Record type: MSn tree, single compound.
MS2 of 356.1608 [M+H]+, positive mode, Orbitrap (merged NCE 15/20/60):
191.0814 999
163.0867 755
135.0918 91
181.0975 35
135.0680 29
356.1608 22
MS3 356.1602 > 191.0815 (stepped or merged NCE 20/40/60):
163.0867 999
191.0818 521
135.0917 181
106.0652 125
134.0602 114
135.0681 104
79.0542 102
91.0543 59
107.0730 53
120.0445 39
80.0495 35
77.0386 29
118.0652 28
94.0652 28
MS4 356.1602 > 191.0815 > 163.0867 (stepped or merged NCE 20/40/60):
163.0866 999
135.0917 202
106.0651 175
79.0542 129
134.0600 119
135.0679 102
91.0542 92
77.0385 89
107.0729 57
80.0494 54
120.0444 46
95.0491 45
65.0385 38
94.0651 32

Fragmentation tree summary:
C19H22N3O4+ -(C9H11NO2)-> C10H11N2O2+ -(CO)-> C9H11N2O+
Formula	C19H21N3O4
Smiles	O=C(Cn1nc2c(cc1=O)CCCC2)NC(Cc1ccccc1)C(=O)O
